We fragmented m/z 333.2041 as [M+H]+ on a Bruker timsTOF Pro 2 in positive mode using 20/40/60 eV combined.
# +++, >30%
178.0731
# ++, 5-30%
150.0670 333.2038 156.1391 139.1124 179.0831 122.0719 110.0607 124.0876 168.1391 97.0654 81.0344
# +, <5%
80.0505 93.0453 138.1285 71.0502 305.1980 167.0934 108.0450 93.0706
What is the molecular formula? C16H24N6O2. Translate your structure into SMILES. C1(C2CCCO2)N(C(=O)C2=C(C)N(C)c3nnnn3C2)CC1(C)C. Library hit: 1-{4,5-dimethyl-4H,7H-[1,2,3,4]tetrazolo[1,5-a]pyrimidine-6-carbonyl}-3,3-dimethyl-2-(oxolan-2-yl)azetidine.
